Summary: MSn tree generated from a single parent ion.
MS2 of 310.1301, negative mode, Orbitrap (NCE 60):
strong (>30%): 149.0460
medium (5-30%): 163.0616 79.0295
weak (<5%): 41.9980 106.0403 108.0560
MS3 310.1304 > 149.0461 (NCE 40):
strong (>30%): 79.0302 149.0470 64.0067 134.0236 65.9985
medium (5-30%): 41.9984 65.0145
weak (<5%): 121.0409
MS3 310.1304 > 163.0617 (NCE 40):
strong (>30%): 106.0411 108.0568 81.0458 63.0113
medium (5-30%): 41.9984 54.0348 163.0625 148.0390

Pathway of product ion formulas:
C16H16N5O2- -(C10H11NO)-> C6H5N4O-
C16H16N5O2- -(C9H9NO)-> C7H7N4O-
The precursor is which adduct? [M-H]-. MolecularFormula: C16H17N5O2. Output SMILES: n1(CC(=O)Nc2ccc(C)c(C)c2)cnc2c(cnn2C)c1=O. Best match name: N-(3,4-dimethylphenyl)-2-{1-methyl-4-oxo-1H,4H,5H-pyrazolo[3,4-d]pyrimidin-5-yl}acetamide.
